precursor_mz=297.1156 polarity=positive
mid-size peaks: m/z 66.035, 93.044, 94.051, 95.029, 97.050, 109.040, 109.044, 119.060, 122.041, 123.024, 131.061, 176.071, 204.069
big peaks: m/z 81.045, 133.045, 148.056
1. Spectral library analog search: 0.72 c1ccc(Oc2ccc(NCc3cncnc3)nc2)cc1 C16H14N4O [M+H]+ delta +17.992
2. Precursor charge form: [M+H]+
3. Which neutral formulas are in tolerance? C13H14F2N4O2 (-0.5 ppm), C16H13FN4O (+3.3 ppm), C8H17F5N4S (-3.7 ppm), C12H19ClF2N2O2 (-6.7 ppm), C19H12N4 (+7.2 ppm); 35 CHNOPSFCl formulas within 10 ppm
4. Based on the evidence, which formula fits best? C16H13FN4O
5. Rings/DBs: 12
6. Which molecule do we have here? 5-(4-fluorophenoxy)-N-[(pyrimidin-5-yl)methyl]pyridin-2-amine
7. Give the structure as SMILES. Fc1ccc(Oc2ccc(NCc3cncnc3)nc2)cc1
8. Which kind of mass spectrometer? Bruker timsTOF Pro 2
9. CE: 60 eV
10. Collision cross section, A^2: 166.3
